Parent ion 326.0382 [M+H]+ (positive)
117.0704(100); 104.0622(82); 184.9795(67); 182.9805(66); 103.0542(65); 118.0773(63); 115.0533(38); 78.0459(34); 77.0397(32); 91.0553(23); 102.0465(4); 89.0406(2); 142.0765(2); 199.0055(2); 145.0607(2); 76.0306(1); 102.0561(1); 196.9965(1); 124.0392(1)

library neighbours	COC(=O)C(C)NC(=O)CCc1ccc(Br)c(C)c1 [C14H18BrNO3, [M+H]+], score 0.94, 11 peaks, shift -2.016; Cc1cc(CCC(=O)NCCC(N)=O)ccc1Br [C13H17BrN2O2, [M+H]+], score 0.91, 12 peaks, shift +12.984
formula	C14H16BrNO3
fragments	182.9805 C8H8Br+, 117.0704 C9H9+, 104.0622 C8H8+
diagnostic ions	91.0553 = benzyl/tropylium; 77.0397 = phenyl
groups	carboxylic acid, amide, benzene ring, aryl bromide
smiles	Cc1cc(CCC(=O)NC2(C(=O)O)CC2)ccc1Br
instrument	Bruker timsTOF Pro 2
collision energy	60 eV
ccs	162.1
